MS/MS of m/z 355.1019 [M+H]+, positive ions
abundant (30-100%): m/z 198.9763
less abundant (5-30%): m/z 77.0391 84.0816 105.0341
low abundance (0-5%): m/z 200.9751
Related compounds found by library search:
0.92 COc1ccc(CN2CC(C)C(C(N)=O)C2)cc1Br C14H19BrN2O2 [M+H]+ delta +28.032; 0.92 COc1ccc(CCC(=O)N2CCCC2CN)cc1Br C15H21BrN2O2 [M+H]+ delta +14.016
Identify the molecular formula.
C16H23BrN2O2
What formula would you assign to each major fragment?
198.9763 C8H8BrO+; 105.0341 C7H5O+; 77.0391 C6H5+
Structure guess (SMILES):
CNCC1CCCN1C(=O)CCc1ccc(OC)c(Br)c1
Instrument:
Bruker timsTOF Pro 2
Energy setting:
60 eV
CCS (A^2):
167.3
